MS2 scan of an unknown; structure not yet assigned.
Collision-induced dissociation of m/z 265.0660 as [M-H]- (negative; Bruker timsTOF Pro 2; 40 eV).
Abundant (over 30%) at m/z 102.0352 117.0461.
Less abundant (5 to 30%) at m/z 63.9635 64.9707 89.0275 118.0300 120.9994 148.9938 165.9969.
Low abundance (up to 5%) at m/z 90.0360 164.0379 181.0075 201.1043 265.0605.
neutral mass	266.0725
precursor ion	C12H13N2O3S-
fragments	181.0075 C7H5N2O2S-, 165.9969 C7H4NO2S-, 164.0379 C5H10NO3S-, 148.9938 C7H3NOS-, 120.9994 C6H3NS-, 102.0352 C7H4N-, 64.9707 HO2S-, 63.9635 O2S-
formula	C12H14N2O3S
rdbe	7
groups	nitrile; sulfonamide; benzene ring
smiles	C(#N)c1cccc(S(=O)(=O)NCC2CCOC2)c1
